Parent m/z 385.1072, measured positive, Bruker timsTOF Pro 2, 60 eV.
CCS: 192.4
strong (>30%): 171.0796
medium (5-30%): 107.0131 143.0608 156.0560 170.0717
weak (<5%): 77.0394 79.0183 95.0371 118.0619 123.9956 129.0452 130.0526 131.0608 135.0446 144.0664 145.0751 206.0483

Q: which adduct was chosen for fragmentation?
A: [M+H]+
Q: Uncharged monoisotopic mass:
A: 384.0989
Q: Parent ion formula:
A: C19H18ClN4O3+
Q: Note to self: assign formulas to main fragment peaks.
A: 170.0717 C10H8N3+, 156.0560 C9H6N3+, 107.0131 C6H3O2+
Q: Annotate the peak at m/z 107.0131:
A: C6H3O2+
Q: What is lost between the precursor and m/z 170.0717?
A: C9H10ClNO3
Q: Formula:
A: C19H17ClN4O3
Q: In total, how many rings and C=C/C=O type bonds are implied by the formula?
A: 13
Q: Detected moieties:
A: amide, benzene ring, pyridine, pyrazole, aryl chloride
Q: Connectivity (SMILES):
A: C1COc2ccc(NC(=O)c3nc(-n4nc(C)cc4C)ccc3Cl)cc2O1
